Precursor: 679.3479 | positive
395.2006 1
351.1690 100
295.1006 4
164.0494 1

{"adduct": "[2M+Na]+", "formula": "C19H24N2O3", "fragments": "351.1690 C19H24N2NaO3+", "groups": "amide, benzene ring, pyridine", "smiles": "O=C(NCc1ccc(C)cc1OC(C)CC)c1c[nH]c(C)cc1=O", "instrument": "Bruker timsTOF Pro 2", "collision_energy": "40 eV", "ccs": "246.6"}
